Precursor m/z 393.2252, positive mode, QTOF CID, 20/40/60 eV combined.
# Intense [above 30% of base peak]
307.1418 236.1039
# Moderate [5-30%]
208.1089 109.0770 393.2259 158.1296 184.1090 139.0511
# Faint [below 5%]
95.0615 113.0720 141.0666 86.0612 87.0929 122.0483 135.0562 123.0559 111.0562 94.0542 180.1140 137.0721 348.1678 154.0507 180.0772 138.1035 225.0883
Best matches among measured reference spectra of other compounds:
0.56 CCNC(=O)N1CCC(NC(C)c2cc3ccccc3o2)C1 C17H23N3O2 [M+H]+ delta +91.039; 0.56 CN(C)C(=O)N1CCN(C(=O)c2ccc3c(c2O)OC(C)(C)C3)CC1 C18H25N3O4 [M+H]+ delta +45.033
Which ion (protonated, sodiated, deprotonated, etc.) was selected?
[M+H]+
Calc. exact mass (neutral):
392.2172
Which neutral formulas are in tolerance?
C18H28N6O4 (+1.8 ppm), C19H29FN6S (+5.3 ppm), C15H30ClFN8O (-9.2 ppm); 56 CHNOPSFCl formulas within 10 ppm
State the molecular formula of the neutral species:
C18H28N6O4
SMILES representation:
CCN1C(=O)COC(C(=O)N(C)CC(=O)N2CCNCC2)C1c1cnn(C)c1
